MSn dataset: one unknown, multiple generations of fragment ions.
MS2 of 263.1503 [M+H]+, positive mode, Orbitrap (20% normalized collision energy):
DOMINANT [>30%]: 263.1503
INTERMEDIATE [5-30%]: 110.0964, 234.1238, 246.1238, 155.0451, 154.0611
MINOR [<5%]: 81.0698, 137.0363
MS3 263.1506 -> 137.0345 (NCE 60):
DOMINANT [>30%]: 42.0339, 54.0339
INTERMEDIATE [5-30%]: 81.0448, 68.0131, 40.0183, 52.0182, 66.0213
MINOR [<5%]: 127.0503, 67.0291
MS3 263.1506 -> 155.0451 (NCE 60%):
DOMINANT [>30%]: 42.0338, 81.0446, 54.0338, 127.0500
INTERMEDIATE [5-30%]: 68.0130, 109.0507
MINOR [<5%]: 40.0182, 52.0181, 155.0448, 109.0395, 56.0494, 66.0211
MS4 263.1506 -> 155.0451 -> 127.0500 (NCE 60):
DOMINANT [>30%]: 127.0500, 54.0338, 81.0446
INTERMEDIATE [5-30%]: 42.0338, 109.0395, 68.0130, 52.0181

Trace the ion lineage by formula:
C13H19N4O2+ -(C7H14N2)-> C6H5N2O2+
Which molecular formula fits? C13H18N4O2. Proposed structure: Cn1cc(C(=O)NC2CCNC23CCC3)ncc1=O.
